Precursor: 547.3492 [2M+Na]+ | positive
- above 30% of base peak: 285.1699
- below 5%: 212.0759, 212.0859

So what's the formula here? C14H22N4O
Instrument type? Bruker timsTOF Pro 2
CE: 40 eV
CCS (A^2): 235.8
